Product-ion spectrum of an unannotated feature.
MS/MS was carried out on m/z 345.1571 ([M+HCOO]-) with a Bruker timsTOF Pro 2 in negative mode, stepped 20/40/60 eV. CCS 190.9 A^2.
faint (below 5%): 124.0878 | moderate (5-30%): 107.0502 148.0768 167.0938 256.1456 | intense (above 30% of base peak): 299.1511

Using [M+HCOO]-, the arithmetic 345.1571 - 44.9982 gives 300.1589 Da for M.
Of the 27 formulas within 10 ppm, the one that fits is C16H20N4O2 (+0.9 ppm, RDBE 9).
Assign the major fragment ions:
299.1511 C16H19N4O2-, loss of formic acid from the adduct (CH2O2)
256.1456 C15H18N3O-, loss of C2H3NO3
167.0938 C7H11N4O-, loss of C10H10O3
148.0768 C9H10NO-, loss of C8H11N3O3
107.0502 C7H7O-, loss of C10H14N4O3
Putative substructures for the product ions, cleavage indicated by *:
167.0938 *NC(=O)Nc1cnn(CCC)c1
148.0768 *NC1COc2ccccc2C1
Result: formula C16H20N4O2, SMILES CCCn1cc(NC(=O)NC2COc3ccccc3C2)cn1
